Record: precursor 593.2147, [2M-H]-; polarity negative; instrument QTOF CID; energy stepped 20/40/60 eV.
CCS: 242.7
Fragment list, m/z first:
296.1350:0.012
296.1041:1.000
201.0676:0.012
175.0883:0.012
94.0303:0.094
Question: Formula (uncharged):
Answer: C16H15N3O3
Question: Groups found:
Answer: amide, lactam, benzene ring, pyridine
Question: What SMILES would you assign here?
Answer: N1(c2cccc(NC(=O)c3ccc(O)nc3)c2)CCCC1=O
Question: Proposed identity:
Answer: 6-hydroxy-N-[3-(2-oxopyrrolidin-1-yl)phenyl]pyridine-3-carboxamide
